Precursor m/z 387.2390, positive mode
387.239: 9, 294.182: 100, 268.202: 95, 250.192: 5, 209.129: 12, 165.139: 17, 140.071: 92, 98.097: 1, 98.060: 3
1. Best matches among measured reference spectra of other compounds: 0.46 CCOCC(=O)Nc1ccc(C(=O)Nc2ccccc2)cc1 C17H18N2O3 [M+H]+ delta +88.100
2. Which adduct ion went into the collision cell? [M+H]+
3. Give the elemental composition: C21H30N4O3
4. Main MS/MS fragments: 294.182 C15H24N3O3+, 268.202 C14H26N3O2+, 140.071 C7H10NO2+
5. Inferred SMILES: CN(CC1CCN(C(=O)Nc2ccccc2)CC1)C(=O)CCN1CCCC1=O
6. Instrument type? Orbitrap ID-X
7. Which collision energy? 20% (normalized)
